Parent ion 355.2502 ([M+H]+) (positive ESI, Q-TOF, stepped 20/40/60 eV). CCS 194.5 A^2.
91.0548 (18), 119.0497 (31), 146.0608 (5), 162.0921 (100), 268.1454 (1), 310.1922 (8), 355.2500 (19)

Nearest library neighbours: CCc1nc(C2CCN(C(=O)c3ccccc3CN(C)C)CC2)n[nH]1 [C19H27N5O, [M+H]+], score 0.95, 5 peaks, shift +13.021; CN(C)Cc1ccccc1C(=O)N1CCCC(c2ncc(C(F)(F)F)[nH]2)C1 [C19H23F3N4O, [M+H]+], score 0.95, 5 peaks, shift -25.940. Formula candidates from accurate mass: C18H31FN4O2 (-0.5 ppm), C21H30N4O (+2.7 ppm), C16H30F4N4 (+6.4 ppm), C18H36F2O2S (+7.1 ppm), C15H35ClN4O3 (+8.9 ppm); 21 CHNOPSFCl formulas within 10 ppm. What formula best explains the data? C21H30N4O. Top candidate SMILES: CCCn1nccc1C1CCN(C(=O)c2ccccc2CN(C)C)CC1.
